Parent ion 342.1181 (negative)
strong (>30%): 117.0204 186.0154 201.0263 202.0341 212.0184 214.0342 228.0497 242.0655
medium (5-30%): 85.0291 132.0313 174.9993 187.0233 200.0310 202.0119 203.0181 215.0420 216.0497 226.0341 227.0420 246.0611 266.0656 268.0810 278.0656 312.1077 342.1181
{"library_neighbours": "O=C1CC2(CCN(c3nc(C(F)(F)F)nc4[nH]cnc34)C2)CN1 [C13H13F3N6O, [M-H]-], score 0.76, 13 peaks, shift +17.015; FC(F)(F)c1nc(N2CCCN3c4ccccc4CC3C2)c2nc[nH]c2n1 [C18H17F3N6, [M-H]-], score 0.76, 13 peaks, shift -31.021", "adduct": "[M-H]-", "candidate_formulas": "C14H16F3N5O2 (-0.7 ppm), C9H22FN7O2S2 (-1.9 ppm), C17H15F2N5O (+2.7 ppm); 30 CHNOPSFCl formulas within 5 ppm", "formula": "C14H16F3N5O2", "precursor_ion": "C14H15F3N5O2-", "groups": "morpholine; imidazole; pyrimidine; trifluoromethyl", "smiles": "FC(F)(F)c1nc(N2CCOC3(CCCOC3)C2)c2[nH]cnc2n1", "instrument": "Orbitrap ID-X", "collision_energy": "NCE 60%"}
